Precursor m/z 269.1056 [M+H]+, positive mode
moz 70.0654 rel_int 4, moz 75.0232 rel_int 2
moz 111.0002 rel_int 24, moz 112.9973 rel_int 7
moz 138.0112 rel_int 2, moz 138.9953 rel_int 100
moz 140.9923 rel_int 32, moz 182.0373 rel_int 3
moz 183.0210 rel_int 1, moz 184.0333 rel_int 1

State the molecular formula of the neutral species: C13H17ClN2O2. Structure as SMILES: CC(N)C1CN(C(=O)c2ccccc2Cl)CCO1. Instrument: Bruker timsTOF Pro 2. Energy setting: 40 eV. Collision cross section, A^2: 154.8.
